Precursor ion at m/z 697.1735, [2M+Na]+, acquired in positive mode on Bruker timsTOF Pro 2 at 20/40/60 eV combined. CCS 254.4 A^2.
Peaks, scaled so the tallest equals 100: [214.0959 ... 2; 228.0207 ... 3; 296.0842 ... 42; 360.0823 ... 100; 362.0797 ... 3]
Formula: C15H19N3O2S2
Fragments: 228.0207 C9H7N3NaOS+
Smiles: Cn1cc(C(=O)NCC2(S(C)=O)CCC2)c(-c2cccs2)n1
